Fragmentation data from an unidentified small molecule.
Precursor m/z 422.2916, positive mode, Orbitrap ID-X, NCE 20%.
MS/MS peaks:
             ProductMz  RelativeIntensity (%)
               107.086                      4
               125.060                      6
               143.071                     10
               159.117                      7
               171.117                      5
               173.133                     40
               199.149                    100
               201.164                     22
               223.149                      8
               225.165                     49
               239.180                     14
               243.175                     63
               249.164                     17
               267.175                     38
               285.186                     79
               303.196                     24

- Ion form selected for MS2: [M+NH4]+
- Formula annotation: C24H36O5
- Which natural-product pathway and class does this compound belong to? Polyketides / Cyclic polyketides / Monacolins and Monacolin derivatives
- Proposed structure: C1C(=O)OC(CCC2C(C)C=CC3=CC(C)CC(OC(=O)C(C)CC)C32)CC1O
- Name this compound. lovastatin
